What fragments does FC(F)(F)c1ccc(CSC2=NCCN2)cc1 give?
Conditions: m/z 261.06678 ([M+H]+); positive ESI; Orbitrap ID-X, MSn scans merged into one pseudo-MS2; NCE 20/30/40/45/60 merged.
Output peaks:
57.01349=8 83.02912=17 89.03857=6[C7H5+] 99.02292=6 109.04479=61[C7H6F+] 139.03543=5[C8H5F2+] 159.04172=100[C8H6F3+] 261.06692=34[C11H12F3N2S+]
